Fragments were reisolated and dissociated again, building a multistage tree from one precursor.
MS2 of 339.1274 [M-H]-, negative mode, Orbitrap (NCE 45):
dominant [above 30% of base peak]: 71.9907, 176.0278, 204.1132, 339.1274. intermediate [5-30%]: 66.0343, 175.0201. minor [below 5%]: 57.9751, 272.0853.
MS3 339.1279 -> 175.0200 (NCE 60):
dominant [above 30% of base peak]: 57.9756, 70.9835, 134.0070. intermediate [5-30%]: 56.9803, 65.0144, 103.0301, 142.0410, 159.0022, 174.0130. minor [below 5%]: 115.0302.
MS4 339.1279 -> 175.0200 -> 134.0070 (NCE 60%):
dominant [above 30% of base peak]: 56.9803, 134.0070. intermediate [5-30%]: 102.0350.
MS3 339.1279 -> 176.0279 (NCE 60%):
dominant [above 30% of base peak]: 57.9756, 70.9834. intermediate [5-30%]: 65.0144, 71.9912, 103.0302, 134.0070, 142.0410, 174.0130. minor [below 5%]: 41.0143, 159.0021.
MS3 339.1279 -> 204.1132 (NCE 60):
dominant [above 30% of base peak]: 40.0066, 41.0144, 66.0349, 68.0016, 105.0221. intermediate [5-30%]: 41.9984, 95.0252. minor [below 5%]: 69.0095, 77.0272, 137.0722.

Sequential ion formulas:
C18H19N4OS- -(C10H13NO)-> C8H6N3S-
{"formula": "C18H20N4OS", "smiles": "CC(C)CC(C(=O)Nc1nc(-c2cccnc2)cs1)n1cccc1"}
